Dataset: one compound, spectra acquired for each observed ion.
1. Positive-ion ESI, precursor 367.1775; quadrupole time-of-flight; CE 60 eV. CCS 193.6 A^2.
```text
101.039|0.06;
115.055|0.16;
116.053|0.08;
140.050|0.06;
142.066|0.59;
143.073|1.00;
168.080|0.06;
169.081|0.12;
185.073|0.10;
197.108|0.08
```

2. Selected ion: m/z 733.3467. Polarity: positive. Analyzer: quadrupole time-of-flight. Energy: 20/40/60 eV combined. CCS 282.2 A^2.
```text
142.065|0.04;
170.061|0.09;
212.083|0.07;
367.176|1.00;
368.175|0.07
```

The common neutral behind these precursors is 366.1702 from 367.1775 as [M+H]+; 366.1697 from 733.3467 as [2M+H]+.
Question: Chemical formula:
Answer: C20H22N4O3
Question: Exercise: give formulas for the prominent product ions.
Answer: from the [2M+H]+ precursor, 367.176 C20H23N4O3+; 170.061 C11H8NO+; 142.065 C10H8N+
Question: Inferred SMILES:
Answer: c12ccccc1nc(C)cc2C(=O)N1CCOCC1c1noc(C(C)C)n1
